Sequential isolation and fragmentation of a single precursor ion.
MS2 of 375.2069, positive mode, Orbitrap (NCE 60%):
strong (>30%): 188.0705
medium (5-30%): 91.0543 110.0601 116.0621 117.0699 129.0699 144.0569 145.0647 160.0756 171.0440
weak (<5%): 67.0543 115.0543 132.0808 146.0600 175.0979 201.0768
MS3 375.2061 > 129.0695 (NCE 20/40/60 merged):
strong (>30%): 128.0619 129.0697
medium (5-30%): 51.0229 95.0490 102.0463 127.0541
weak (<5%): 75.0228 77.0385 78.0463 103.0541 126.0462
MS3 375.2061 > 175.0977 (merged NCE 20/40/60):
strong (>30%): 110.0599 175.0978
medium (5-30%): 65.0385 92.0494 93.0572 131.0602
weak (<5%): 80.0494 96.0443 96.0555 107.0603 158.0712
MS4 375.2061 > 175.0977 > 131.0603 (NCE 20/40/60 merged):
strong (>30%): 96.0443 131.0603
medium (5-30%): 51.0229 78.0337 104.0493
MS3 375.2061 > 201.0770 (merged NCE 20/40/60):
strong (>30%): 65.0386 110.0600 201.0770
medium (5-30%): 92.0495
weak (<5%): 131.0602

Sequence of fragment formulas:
C24H27N2O2+ -(C14H18N2O2)-> C10H9+
C24H27N2O2+ -(C12H16N)-> C12H11NO2+
Which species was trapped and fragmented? [M+H]+
Composition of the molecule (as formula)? C24H26N2O2
SMILES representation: O=C1CCCc2cc(C(=O)N3CC(c4ccccc4)C4CCCC43)ccc2N1
